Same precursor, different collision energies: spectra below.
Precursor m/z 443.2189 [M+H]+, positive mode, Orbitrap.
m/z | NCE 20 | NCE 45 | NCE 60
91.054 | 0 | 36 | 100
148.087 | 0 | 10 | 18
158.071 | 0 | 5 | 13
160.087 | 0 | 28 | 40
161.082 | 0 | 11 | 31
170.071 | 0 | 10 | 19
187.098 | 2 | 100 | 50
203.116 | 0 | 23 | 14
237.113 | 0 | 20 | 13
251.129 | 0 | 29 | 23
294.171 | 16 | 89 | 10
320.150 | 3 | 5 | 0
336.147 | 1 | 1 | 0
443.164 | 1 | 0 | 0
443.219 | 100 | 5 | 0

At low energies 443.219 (C25H27N6O2+) dominates the spectrum; 91.054 (C7H7+) does so at high energies.
Annotate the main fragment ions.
294.171 C17H20N5+, 251.129 C15H15N4+, 237.113 C14H13N4+, 203.116 C10H13N5+, 187.098 C10H11N4+, 170.071 C10H8N3+, 161.082 C8H9N4+, 160.087 C9H10N3+
MolecularFormula:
C25H26N6O2
Report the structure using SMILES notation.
C1N(C(=O)Nc2ccc(OC)cc2)CCC12Nc1cccnc1N=C2NCc1ccccc1
